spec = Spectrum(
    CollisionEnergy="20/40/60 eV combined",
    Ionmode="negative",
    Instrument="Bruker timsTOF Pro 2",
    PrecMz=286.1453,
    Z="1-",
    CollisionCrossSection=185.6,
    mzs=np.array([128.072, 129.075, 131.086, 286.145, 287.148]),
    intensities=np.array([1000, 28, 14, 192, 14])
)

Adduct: [M-H]-
Neutral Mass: 287.1521
Candidate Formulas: C10H21N7OS (-0.9 ppm), C17H21NO3 (+1.5 ppm), C12H22ClN5O (+4.5 ppm); 15 CHNOPSFCl formulas within 10 ppm
Formula: C17H21NO3
Fragments: 128.072 C6H10NO2-
Smiles: CC1(C(=O)O)CCN(C(=O)Cc2ccc3c(c2)CCC3)C1
Name: 1-[2-(2,3-dihydro-1H-inden-5-yl)acetyl]-3-methylpyrrolidine-3-carboxylic acid
